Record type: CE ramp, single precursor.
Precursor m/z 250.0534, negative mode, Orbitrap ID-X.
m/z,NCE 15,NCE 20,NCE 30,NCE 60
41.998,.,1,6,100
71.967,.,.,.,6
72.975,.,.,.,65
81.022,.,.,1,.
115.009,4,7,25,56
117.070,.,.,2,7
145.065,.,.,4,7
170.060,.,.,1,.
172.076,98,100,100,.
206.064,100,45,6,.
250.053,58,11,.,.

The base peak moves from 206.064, C11H12NOS-, at the lowest energy to 41.998, CNO-, at the highest.
Ion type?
[M-H]-
Key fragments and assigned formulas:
206.064 C11H12NOS-, 172.076 C11H10NO-, 115.009 C4H5NOS-, 72.975 C2HOS-, 41.998 CNO-
What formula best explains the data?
C12H13NO3S
SMILES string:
O=C(O)C1CSC(Cc2ccccc2)C(=O)N1
